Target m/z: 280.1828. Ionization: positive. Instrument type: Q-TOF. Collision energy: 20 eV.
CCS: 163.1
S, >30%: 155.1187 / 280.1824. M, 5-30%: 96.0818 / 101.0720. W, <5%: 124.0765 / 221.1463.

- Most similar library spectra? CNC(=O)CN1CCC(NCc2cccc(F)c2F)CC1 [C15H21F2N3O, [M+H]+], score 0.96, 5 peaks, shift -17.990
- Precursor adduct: [M+H]+
- Formula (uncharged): C15H22FN3O
- Assign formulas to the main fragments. 155.1187 C8H15N2O+, 101.0720 C4H9N2O+, 96.0818 C6H10N+
- If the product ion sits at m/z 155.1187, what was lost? C7H8FN
- Assigned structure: CNC(=O)CN1CCC(NCc2ccccc2F)CC1
